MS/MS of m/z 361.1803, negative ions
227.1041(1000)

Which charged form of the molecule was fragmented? [M+Cl]-
Possible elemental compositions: C19H26N4O (+0.7 ppm), C15H31FO6 (+1.3 ppm), C16H27FN4O2 (-2.8 ppm), C9H27FN10S (-4.9 ppm); 12 CHNOPSFCl formulas within 5 ppm
Molecular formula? C19H26N4O
MS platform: Orbitrap ID-X
CE: NCE 15/20/60 merged
